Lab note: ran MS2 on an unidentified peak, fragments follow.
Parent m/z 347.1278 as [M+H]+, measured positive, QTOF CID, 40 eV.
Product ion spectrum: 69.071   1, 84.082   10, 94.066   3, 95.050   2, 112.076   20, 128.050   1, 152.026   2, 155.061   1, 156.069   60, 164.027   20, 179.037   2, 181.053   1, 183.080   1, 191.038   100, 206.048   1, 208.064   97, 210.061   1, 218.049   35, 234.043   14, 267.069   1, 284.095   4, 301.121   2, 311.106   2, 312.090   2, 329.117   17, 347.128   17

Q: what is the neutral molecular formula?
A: C17H19ClN4O2
Q: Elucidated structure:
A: O=C1CCCCC(C(=O)NCc2c(Cl)cccc2-n2ccnc2)N1
